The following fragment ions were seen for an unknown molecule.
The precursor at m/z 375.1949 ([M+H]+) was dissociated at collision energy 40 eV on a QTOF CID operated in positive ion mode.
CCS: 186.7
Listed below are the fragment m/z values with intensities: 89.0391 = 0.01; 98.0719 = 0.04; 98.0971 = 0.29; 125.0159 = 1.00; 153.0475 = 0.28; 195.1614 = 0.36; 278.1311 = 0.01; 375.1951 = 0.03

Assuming [M+H]+, what neutral mass results? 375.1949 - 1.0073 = 374.1876 Da.
Accurate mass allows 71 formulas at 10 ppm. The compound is C20H27ClN4O (+0.8 ppm, 9 rings plus double bonds).
Can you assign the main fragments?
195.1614 C10H19N4+, loss of C10H9ClO
153.0475 C9H10Cl+, loss of C11H18N4O
125.0159 C7H6Cl+, loss of C13H22N4O; chlorobenzyl
98.0971 C6H12N+, loss of C14H16ClN3O
98.0719 C4H8N3+, loss of C16H20ClNO
Here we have 3-(2-chlorophenyl)-1-{3-[(3,5-dimethyl-1H-1,2,4-triazol-1-yl)methyl]piperidin-1-yl}-2-methylpropan-1-one, C20H27ClN4O, whose SMILES is Cc1nc(C)n(CC2CCCN(C(=O)C(C)Cc3ccccc3Cl)C2)n1.
